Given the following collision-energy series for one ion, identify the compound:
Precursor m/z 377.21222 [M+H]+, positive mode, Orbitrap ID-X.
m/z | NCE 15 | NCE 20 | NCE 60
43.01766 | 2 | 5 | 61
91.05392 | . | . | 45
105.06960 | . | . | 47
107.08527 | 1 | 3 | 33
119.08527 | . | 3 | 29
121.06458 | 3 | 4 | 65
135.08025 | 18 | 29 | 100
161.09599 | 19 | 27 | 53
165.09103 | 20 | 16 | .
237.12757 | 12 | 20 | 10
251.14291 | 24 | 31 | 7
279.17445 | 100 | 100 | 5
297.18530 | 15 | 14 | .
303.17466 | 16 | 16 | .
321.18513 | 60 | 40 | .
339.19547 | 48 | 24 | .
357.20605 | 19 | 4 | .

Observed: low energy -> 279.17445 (C20H23O+) base peak; high energy -> 135.08025 (C9H11O+) base peak.
FRAGMENTS	357.20605 C22H29O4+, 339.19547 C22H27O3+, 321.18513 C22H25O2+, 303.17466 C22H23O+, 297.18530 C20H25O2+, 279.17445 C20H23O+, 251.14291 C18H19O+, 237.12757 C17H17O+
FORMULA	C22H29FO4
CLASS	Pregnane steroids
NAME	fluorometholone
SMILES	CC(=O)C1(O)CCC2C3CC(C)C4=CC(=O)C=CC4(C)C3(F)C(O)CC21C
